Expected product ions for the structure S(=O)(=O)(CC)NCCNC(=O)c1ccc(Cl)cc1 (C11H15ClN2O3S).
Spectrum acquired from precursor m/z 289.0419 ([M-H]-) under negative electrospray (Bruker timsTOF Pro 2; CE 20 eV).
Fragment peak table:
79.982, 12 | 108.013, 100 | 154.006, 8 | 197.049, 45 | 289.043, 68
